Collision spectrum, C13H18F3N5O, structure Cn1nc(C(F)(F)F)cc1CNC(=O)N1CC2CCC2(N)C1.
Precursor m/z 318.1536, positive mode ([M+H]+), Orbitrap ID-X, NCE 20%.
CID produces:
mass/charge;Rel. Int.;Annotation
79.0540;3.0;C6H7+
85.0394;2.7;C3H5N2O+
96.0805;45.1;C6H10N+
97.0394;46.0;C4H5N2O+
113.1071;16.0;C6H13N2+
122.0598;2.4;C7H8NO+
139.0864;100.0;C7H11N2O+
151.0864;4.2;C8H11N2O+
163.0476;8.0;C6H6F3N2+
278.1411;7.3;C13H17FN5O+
301.1268;9.7;C13H16F3N4O+
318.1534;26.4;C13H19F3N5O+
